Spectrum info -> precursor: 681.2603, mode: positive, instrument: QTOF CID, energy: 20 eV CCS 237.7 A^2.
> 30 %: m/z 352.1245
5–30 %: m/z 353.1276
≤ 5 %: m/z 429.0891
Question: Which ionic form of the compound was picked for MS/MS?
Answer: [2M+Na]+
Question: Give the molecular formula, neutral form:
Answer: C15H18F3N3O2
Question: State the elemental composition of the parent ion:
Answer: C30H36F6N6NaO4+
